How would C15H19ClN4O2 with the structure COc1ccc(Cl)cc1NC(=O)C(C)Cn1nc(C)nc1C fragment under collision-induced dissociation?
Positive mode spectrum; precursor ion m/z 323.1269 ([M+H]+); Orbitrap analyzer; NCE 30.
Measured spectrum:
323.1265 (28%) [C15H20ClN4O2+] 226.0628 (100%) [C11H13ClNO2+] 196.0521 (2%) [C10H11ClNO+]
184.0158 (11%) [C8H7ClNO2+] 166.0973 (18%) [C8H12N3O+] 156.0208 (3%) [C7H7ClNO+]
152.0704 (2%) [C8H10NO2+] 131.0604 (2%) 98.0710 (41%) [C4H8N3+]
69.0333 (17%) [C4H5O+]
